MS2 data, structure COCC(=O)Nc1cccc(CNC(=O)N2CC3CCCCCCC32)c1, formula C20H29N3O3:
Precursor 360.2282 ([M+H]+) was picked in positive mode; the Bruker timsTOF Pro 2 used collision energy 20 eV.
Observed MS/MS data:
<peaks>
{140.1440, 183}
{161.0712, 80}
{178.0867, 343}
{195.1135, 123}
{221.0927, 999}
{238.1188, 81}
{250.1188, 118}
{360.2289, 599}
</peaks>
